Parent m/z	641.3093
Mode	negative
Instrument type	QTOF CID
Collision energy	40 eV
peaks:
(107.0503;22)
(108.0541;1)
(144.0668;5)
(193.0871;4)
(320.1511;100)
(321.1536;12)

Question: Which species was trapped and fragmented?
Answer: [2M-H]-
Question: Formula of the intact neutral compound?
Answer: C17H23NO5
Question: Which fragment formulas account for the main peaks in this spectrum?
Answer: 320.1511 C17H22NO5-, 144.0668 C6H10NO3-, 107.0503 C7H7O-
Question: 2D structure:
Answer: Cc1ccccc1OCCCC(=O)N1CCOC(CC(=O)O)C1
